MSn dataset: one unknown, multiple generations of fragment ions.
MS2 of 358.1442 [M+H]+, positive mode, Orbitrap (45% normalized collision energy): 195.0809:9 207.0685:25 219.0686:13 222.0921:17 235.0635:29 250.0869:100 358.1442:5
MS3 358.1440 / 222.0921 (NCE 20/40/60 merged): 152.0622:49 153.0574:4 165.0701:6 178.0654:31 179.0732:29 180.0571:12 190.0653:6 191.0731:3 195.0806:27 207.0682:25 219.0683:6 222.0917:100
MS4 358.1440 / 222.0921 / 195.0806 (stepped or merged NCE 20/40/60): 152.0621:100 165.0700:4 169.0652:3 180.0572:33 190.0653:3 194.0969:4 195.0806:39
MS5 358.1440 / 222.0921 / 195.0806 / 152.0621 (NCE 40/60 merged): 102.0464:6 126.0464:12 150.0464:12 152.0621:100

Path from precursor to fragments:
C23H20NO3+, minus C8H8O2 gives C15H12NO+, minus CHN gives C14H11O+, minus C2H3O gives C12H8+
{"formula": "C23H19NO3", "class": "Benzene and substituted derivatives / Diphenylmethanes", "smiles": "COc1ccc(C(=C2C(=O)Nc3ccccc32)c2ccc(OC)cc2)cc1"}
